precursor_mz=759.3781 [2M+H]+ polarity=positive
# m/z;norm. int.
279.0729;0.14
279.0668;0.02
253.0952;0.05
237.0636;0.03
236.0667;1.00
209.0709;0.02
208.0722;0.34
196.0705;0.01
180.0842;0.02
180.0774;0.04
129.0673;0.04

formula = C17H25N5O5
smiles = CCNC(=O)NC(=O)Cn1nc2c(cc1=O)CN(C(=O)OC(C)(C)C)CC2
instrument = Bruker timsTOF Pro 2
collision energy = 60 eV
ccs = 274.6
